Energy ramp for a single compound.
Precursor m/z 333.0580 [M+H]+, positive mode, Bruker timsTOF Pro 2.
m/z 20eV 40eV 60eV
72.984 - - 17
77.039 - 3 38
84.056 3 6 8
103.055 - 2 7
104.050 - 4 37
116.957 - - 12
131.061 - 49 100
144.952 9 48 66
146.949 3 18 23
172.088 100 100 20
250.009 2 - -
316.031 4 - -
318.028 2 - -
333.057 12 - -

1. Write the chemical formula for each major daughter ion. 172.088 C10H10N3+; 144.952 C5H2ClOS+; 116.957 C4H2ClS+; 104.050 C7H6N+; 77.039 C6H5+
2. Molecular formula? C15H13ClN4OS
3. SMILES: Cc1nc(C(NC(=O)c2ccc(Cl)s2)c2ccccc2)n[nH]1
4. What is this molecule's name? 5-chloro-N-[(5-methyl-1H-1,2,4-triazol-3-yl)(phenyl)methyl]thiophene-2-carboxamide
